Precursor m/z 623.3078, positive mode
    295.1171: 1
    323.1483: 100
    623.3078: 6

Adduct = [2M+Na]+
Formula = C16H20N4O2
Smiles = COCC1(NC(=O)c2nc(C)n(-c3ccccc3)n2)CCC1
Instrument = Bruker timsTOF Pro 2
Collision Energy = 20/40/60 eV combined
Ccs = 262.1
